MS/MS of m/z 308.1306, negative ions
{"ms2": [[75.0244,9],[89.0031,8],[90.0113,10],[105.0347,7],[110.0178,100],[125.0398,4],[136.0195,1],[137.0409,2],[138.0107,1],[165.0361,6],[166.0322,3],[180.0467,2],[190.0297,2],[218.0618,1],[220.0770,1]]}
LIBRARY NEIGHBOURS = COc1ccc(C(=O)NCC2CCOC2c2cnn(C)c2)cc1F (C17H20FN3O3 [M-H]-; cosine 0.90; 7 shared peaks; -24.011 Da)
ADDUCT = [M-H]-
FORMULA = C16H20FNO4
SMILES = c1(OC)ccc(C(=O)N2CCCCC2CCC(=O)O)cc1F
INSTRUMENT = Bruker timsTOF Pro 2
COLLISION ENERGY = 60 eV
CCS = 172.7
